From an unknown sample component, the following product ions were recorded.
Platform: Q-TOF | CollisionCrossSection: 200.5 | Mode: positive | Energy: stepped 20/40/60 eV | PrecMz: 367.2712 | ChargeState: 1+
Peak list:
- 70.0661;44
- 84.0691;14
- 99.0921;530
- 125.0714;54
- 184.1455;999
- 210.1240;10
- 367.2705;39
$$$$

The [M+H]+ assignment implies a neutral mass of 367.2712 - 1.0073 = 366.2639 Da.
Mass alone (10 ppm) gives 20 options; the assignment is C19H34N4O3, error +2.3 ppm, RDBE 5.
Breaking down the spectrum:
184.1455 C9H18N3O+, loss of C10H17NO2
125.0714 C6H9N2O+, loss of C13H26N2O2
99.0921 C5H11N2+, loss of C14H24N2O3
70.0661 C4H8N+, loss of C15H27N3O3
Substructures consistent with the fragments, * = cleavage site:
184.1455 *N1CCN(CC(=O)NC2CC2)CC1
99.0921 *CN1CCN(*)CC1
Everything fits 4-[(cyclopropylcarbamoyl)methyl]-N-[2-(2-methylpropyl)oxan-3-yl]piperazine-1-carboxamide, C19H34N4O3, SMILES CC(C)CC1OCCCC1NC(=O)N1CCN(CC(=O)NC2CC2)CC1.
